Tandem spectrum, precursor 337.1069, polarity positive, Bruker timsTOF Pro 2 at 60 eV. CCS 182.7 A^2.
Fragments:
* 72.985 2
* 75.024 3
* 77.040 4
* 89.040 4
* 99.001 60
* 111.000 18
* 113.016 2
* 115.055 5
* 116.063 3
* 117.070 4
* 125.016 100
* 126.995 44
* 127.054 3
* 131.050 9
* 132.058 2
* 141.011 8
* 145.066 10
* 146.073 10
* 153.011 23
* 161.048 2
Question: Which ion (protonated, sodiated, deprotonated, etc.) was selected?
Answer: [M+H]+
Question: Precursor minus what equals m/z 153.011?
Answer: C7H12N4O2
Question: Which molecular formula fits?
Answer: C15H17ClN4O3
Question: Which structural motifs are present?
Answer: urea, benzene ring, pyrrolidine, aryl chloride
Question: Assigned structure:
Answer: Cc1nc(CNC(=O)N2CCC(Oc3ccc(Cl)cc3)C2)no1
